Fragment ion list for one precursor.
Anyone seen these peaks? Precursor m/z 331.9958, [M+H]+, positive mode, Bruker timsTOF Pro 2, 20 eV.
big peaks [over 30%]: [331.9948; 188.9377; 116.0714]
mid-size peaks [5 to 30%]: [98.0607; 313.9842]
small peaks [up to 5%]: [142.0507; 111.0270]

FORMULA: C12H14BrNO3S
SMILES: C1C(C(=O)O)CCN1C(=O)C(C)c1ccc(Br)s1
